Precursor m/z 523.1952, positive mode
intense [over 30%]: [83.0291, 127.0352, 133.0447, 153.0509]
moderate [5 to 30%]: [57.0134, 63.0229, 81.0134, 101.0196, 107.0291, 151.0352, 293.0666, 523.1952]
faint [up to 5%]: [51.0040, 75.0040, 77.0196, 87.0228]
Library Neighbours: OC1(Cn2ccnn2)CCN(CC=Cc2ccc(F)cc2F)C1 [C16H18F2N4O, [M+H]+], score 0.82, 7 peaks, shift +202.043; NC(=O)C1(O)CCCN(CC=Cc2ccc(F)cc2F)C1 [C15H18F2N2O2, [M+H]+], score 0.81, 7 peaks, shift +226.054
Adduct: [M+H]+
Formula: C23H28F2N6O4S
Fragments: 153.0509 C9H7F2+, 133.0447 C9H6F+, 127.0352 C7H5F2+
Class: Triazolopyrimidines
Smiles: CCCSc1nc(NC2CC2c2ccc(F)c(F)c2)c2nnn(C3CC(OCCO)C(O)C3O)c2n1
Name: Ticagrelor
Instrument: Orbitrap ID-X, MSn scans merged into one pseudo-MS2
Collision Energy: merged NCE 20/40/45/60
